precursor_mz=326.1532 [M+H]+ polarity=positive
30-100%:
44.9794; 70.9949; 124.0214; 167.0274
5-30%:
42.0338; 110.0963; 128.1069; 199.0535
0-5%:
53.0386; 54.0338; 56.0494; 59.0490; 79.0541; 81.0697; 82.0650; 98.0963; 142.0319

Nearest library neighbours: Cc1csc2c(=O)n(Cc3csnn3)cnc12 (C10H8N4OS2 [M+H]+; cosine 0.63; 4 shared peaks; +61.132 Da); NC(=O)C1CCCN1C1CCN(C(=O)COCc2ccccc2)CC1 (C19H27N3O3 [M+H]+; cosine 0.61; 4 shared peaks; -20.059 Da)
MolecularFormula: C15H23N3O3S
What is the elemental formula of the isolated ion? C15H24N3O3S+
Name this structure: N-{[2-(1-methoxyethyl)-1,3-thiazol-4-yl]methyl}-1-oxa-7-azaspiro[3.5]nonane-7-carboxamide
Structure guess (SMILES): O(C)C(C)c1nc(CNC(=O)N2CCC3(CCO3)CC2)cs1
MS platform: Orbitrap ID-X, MSn scans merged into one pseudo-MS2
CE: NCE 20/30/40/60 merged
